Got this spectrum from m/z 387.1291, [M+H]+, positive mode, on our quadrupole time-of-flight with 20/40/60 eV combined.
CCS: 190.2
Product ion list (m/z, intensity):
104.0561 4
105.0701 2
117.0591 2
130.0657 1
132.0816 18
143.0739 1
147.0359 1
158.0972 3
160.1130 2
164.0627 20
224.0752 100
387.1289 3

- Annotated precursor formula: C19H20FN4O2S+
- Identify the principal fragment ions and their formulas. 224.0752 C11H14NO2S+; 164.0627 C8H7FN3+
- What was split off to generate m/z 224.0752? C8H6FN3
- Give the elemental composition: C19H19FN4O2S
- What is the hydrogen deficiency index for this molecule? 12
- Structure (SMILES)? CC(Nc1ncnc2c(F)cccc12)c1ccc(N2CCCS2(=O)=O)cc1
